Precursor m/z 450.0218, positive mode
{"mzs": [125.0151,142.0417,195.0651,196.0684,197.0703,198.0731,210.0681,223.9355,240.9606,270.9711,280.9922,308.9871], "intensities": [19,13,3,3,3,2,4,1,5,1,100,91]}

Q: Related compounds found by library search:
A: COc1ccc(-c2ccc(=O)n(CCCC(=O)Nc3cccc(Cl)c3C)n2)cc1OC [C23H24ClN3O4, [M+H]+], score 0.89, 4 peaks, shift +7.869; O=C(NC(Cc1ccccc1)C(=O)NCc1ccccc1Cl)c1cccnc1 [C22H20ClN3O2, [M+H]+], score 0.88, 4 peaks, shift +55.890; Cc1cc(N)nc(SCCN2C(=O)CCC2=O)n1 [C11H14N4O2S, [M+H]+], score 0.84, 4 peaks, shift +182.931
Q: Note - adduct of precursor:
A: [M+H]+
Q: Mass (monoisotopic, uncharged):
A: 449.0142
Q: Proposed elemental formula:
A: C19H17BrClN3O3
Q: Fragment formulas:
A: 308.9871 C12H10BrN2O3+, 280.9922 C11H10BrN2O2+, 240.9606 C8H6BrN2O2+, 142.0417 C7H9ClN+, 125.0151 C7H6Cl+
Q: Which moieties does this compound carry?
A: amide, benzene ring, pyrimidine, aryl chloride, aryl bromide
Q: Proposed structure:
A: O=C(CCCn1c(=O)[nH]c2ccc(Br)cc2c1=O)NCc1cccc(Cl)c1
Q: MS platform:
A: Orbitrap ID-X
Q: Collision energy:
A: NCE 30
